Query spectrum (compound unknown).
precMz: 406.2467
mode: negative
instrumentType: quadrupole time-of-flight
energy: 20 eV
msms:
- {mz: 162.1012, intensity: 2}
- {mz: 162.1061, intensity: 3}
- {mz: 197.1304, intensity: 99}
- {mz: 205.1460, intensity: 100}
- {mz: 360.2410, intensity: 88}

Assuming [M+HCOO]-, subtracting the adduct gives 406.2467 - 44.9982 = 361.2485 Da for the neutral.
Taking C19H31N5O2 from the 14 candidates at 10 ppm (+2.0 ppm error, RDBE 7).
Formulas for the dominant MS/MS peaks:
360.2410 C19H30N5O2-, loss of formic acid from the adduct (CH2O2)
205.1460 C11H17N4-, loss of C9H15NO4
197.1304 C10H17N2O2-, loss of C10H15N3O2
Product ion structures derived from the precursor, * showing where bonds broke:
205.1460 *N1CCn2c(C3CCCC3)nnc2C1C
Identified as C(C)(=O)NC(C(=O)N1CCn2c(C3CCCC3)nnc2C1C)C(C)CC (molecular formula C19H31N5O2).
